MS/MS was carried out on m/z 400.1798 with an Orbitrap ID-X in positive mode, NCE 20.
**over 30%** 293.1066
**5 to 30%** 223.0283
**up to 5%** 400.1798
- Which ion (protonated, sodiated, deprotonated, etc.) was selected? [M+H]+
- Proposed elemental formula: C20H25N5O2S
- Peak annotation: 293.1066 C13H17N4O2S+; 223.0283 C8H7N4O2S+
- Translate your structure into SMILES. CC(C)CCn1c(SCC(=O)N(C)c2ccccc2)nc2cn(C)nc2c1=O
